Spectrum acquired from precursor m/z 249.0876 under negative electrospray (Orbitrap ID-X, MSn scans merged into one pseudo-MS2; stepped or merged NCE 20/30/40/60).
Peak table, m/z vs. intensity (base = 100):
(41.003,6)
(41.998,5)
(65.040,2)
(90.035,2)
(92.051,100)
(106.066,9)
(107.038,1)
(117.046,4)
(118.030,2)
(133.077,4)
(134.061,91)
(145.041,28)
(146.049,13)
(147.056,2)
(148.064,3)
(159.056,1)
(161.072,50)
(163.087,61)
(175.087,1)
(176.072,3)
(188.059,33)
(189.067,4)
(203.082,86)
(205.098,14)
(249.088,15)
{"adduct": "[M-H]-", "neutral_mass": "250.0954", "fragments": "205.098 C11H13N2O2-; 203.082 C11H11N2O2-; 188.059 C10H8N2O2-; 163.087 C9H11N2O-; 161.072 C9H9N2O-; 145.041 C8H5N2O-; 134.061 C8H8NO-; 92.051 C6H6N-", "neutral_losses": "CO2 (carbon dioxide) to 205.098, CH2O2 (formic acid (or H2O + CO)) to 203.082", "formula": "C12H14N2O4", "groups": "carboxylic acid; amide; benzene ring", "smiles": "C(=O)(c1ccc(NC(C)=O)cc1)N(C)CC(=O)O"}
